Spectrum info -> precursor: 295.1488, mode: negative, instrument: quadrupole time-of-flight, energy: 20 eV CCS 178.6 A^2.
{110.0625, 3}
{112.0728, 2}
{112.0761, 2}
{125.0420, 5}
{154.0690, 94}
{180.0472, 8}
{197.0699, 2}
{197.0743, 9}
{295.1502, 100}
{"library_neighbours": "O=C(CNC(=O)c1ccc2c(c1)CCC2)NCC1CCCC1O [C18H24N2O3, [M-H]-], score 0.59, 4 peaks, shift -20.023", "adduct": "[M-H]-", "formula": "C15H24N2O2S", "fragments": "197.0743 C9H13N2OS-; 180.0472 C9H10NOS-; 154.0690 C8H12NS-; 125.0420 C7H9S-; 110.0625 C6H8NO-", "smiles": "C(=O)(NCC(C)Cc1cccs1)NC1CCC(O)CC1"}
